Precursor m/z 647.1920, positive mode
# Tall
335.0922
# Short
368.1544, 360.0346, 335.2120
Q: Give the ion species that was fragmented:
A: [2M+Na]+
Q: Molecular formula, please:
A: C16H13FN4O2
Q: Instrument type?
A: Bruker timsTOF Pro 2
Q: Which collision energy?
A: 40 eV
Q: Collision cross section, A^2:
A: 237.0
